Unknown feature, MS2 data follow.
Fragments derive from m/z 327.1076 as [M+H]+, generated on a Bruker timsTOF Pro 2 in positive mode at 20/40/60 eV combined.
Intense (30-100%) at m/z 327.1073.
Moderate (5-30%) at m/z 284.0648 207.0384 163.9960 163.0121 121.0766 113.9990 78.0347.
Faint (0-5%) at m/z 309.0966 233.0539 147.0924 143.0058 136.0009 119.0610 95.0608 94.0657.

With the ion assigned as [M+H]+, the free molecule has mass 327.1076 - 1.0073 = 326.1003.
65 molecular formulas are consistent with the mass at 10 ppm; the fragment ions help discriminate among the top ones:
C11H14F4N4O3 +0.4 ppm, 86%
C12H18F3N2O3P -1.2 ppm, 93%
C9H19FN6O2S2 +2.5 ppm, 85%
C9H19N4O7P +3.6 ppm, 88%
C14H13F3N4O2 +3.9 ppm, 93%
Equal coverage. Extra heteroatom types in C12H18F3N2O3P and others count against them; C14H13F3N4O2 stands (+3.9 ppm, RDBE 9).
My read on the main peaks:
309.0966 C14H12F3N4O+, loss of water (H2O)
284.0648 C12H9F3N3O2+, loss of C2H5N
207.0384 C7H6F3N2O2+, loss of C7H8N2
163.9960 C5HF3NO2+, loss of C9H13N3
163.0121 C5H2F3N2O+, loss of C9H12N2O
136.0009 C4HF3NO+, loss of C10H13N3O
Parts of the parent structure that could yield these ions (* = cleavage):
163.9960 *C(=O)c1ncoc1C(F)(F)F
136.0009 *c1ncoc1C(F)(F)F
With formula C14H13F3N4O2, the structure that explains the spectrum is FC(F)(F)c1ocnc1C(=O)N1CCN(c2ccccn2)CC1.
